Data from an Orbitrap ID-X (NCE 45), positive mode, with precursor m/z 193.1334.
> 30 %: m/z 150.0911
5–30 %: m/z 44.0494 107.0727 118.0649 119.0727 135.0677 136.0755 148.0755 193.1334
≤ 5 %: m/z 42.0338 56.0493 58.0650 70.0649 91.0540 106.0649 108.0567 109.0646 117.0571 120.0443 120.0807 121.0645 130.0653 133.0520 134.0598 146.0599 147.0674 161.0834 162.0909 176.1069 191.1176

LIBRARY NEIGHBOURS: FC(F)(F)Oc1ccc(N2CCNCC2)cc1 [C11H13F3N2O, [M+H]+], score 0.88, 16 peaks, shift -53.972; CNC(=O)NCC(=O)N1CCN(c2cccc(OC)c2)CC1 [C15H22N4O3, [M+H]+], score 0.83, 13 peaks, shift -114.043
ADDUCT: [M+H]+
FORMULA: C11H16N2O
SMILES: COc1cccc(N2CCNCC2)c1
NAME: 1-(3-Methoxyphenyl)piperazine
